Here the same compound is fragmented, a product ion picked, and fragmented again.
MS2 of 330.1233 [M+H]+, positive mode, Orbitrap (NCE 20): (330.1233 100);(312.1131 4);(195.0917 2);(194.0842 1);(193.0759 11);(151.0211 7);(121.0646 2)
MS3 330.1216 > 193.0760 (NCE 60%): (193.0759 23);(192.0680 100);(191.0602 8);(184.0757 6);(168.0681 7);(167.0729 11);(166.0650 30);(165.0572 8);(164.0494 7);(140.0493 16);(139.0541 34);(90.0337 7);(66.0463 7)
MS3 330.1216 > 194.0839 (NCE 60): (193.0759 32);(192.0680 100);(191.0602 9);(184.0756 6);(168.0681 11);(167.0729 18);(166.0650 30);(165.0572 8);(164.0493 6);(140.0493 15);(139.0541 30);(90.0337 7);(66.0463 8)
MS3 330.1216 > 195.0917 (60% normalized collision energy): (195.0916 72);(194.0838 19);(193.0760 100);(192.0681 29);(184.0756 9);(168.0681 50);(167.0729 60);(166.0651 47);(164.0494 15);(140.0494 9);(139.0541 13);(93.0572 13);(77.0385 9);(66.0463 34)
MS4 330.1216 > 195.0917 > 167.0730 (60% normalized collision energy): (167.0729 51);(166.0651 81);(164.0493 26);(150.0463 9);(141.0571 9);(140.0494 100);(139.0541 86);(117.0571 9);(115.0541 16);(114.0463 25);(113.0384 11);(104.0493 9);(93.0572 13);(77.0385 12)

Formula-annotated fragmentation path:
C20H16N3O2+ -(C7H7NO2)-> C13H9N2+
C20H16N3O2+ -(C7H6NO2)-> C13H10N2+
C20H16N3O2+ -(C7H5NO2)-> C13H11N2+ -(CH2N)-> C12H9N+
FORMULA: C20H15N3O2
SMILES: O=C(NNc1c2ccccc2nc2ccccc12)c1ccc(O)cc1
NAME: N'-(acridin-9-yl)-4-hydroxybenzohydrazide
